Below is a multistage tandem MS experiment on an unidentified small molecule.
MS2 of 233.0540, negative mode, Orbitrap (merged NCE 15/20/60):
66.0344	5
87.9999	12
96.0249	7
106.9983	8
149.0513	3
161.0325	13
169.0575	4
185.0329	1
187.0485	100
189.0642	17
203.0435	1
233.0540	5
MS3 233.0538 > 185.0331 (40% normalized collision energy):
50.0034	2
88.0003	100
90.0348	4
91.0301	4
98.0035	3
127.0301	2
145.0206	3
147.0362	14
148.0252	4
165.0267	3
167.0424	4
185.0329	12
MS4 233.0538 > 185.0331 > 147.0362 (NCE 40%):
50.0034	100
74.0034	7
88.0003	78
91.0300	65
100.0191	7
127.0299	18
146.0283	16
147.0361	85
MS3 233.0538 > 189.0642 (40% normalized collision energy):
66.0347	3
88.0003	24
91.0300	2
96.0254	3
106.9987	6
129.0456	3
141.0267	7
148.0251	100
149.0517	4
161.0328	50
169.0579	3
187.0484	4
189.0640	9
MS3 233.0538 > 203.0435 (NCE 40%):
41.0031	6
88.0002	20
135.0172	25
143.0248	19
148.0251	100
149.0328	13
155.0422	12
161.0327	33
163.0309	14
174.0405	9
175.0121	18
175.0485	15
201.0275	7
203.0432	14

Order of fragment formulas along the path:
C9H8F3N2O2- -(CH4O2)-> C8H4F3N2- -(F2)-> C8H4FN2-
C9H8F3N2O2- -(CO2)-> C8H8F3N2-
C9H8F3N2O2- -(CH2O)-> C8H6F3N2O-
adduct	[M-H]-
formula	C9H9F3N2O2
smiles	O=C(O)c1c(C(F)(F)F)nc2n1CCCC2
